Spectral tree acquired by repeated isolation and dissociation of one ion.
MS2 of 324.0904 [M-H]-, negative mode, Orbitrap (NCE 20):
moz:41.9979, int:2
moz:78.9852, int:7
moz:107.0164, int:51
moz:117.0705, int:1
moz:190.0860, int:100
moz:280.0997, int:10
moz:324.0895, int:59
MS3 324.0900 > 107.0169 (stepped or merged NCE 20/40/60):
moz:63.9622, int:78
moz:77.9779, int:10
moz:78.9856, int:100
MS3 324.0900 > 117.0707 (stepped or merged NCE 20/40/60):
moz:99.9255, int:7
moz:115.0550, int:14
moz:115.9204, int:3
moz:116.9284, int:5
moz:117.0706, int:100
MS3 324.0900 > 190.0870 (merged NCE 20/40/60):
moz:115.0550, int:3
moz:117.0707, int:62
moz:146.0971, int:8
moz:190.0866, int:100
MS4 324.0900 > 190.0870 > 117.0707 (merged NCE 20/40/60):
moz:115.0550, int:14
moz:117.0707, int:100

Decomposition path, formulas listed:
C15H18NO5S- -(C12H11NO3)-> C3H7O2S-
C15H18NO5S- -(C6H9NO5S)-> C9H9-
C15H18NO5S- -(C4H6O3S)-> C11H12NO2- -(C2H3NO2)-> C9H9-
1. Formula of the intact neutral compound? C15H19NO5S
2. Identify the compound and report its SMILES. CC(C(=O)N1CC(C(=O)O)C(c2ccccc2)C1)S(C)(=O)=O
